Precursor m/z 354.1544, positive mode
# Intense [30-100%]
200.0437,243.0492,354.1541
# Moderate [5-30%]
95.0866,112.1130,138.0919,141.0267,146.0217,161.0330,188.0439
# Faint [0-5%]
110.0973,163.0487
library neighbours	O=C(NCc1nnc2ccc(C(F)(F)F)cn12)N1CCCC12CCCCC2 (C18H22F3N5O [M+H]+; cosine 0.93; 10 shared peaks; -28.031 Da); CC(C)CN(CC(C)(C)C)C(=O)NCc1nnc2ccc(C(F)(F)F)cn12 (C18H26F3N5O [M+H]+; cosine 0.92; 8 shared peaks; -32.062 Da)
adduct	[M+H]+
neutral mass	353.1463
candidate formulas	C16H18F3N5O (+2.2 ppm), C13H20ClN9O (-2.3 ppm), C16H23F4NOS (+9.8 ppm); 54 CHNOPSFCl formulas within 10 ppm
formula	C16H18F3N5O
smiles	O=C(NCc1nnc2ccc(C(F)(F)F)cn12)N1CCCC2(CC2)C1
instrument	Bruker timsTOF Pro 2
collision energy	20/40/60 eV combined
ccs	181.4
